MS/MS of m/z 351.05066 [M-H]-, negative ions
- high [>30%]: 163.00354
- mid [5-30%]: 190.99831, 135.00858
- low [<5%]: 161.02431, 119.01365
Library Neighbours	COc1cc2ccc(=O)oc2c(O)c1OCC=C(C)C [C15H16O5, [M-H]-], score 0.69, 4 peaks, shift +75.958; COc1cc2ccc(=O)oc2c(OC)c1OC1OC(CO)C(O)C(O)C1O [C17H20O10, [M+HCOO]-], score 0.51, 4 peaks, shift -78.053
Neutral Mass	352.0583
Formula	C19H12O7
Precursor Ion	C19H11O7-
Fragments	190.99831 C9H3O5-; 163.00354 C8H3O4-
Rdbe	14
Class	Phenylpropanoids and polyketides > Coumarins and derivatives > Hydroxycoumarins
Np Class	Shikimates and Phenylpropanoids > Coumarins > Simple coumarins
Smiles	c1c(Oc2cc3cc(OC)c(O)cc3oc2=O)ccc2ccc(=O)oc12
Name	Daphnoretin
Main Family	Thymelaeaceae
Instrument	Orbitrap ID-X
Collision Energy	60% (normalized)
